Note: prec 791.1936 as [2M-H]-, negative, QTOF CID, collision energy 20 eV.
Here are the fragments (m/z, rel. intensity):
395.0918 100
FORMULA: C17H18ClFN4O4
